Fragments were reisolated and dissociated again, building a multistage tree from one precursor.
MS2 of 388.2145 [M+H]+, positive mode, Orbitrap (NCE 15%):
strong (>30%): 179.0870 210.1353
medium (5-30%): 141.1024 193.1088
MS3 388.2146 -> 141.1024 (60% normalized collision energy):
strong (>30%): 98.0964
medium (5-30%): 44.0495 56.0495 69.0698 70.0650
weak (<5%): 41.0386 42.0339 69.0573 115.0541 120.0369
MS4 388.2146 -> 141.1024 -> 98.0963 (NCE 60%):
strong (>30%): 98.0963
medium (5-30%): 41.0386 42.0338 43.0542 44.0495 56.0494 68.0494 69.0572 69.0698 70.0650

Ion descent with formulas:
C20H27FN5O2+ -(C13H14FN3O)-> C7H13N2O+ -(CHNO)-> C6H12N+
- Which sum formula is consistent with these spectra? C20H26FN5O2
- Identify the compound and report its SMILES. CC1(C)CC(NC(=O)N2CCC(Cn3ccnn3)CC2)c2ccc(F)cc2O1
